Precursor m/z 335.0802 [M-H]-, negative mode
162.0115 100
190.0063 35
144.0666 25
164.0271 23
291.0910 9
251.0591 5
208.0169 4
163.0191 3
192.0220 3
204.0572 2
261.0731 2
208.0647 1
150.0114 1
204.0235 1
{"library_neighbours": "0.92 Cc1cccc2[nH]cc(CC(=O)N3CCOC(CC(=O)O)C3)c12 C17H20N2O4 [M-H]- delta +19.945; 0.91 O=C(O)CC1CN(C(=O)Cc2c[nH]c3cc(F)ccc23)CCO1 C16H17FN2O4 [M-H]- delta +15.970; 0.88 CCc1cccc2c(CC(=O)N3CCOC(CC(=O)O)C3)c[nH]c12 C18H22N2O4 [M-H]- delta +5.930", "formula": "C16H17ClN2O4", "smiles": "O=C(O)CC1CN(C(=O)Cc2c[nH]c3cc(Cl)ccc23)CCO1", "instrument": "Bruker timsTOF Pro 2", "collision_energy": "40 eV", "ccs": "180.7"}
